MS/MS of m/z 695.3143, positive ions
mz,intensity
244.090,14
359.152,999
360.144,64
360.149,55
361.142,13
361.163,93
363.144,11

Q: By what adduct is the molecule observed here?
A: [2M+Na]+
Q: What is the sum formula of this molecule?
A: C16H24N4O2S
Q: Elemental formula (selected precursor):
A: C32H48N8NaO4S2+
Q: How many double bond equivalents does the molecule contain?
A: 7
Q: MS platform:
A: Bruker timsTOF Pro 2
Q: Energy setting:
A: 60 eV
Q: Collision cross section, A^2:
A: 260.6
